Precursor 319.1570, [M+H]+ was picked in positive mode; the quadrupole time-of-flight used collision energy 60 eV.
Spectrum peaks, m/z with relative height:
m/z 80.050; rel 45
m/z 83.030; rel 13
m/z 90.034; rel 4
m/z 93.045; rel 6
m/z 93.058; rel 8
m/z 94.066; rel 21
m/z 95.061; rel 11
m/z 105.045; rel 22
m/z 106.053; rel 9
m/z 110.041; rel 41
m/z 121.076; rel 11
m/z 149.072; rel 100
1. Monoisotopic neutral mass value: 318.1492
2. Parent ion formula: C16H20FN4O2+
3. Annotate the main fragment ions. 121.076 C7H9N2+; 110.041 C6H5FN+; 106.053 C6H6N2+
4. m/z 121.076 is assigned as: C7H9N2+
5. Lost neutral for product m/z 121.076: C9H11FN2O2
6. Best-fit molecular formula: C16H19FN4O2
7. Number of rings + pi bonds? 9
8. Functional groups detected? amide, pyridine, pyrazole, aryl fluoride
9. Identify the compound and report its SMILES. CC1Cc2c(nn(C)c2C(=O)NCc2ncccc2F)C(C)O1
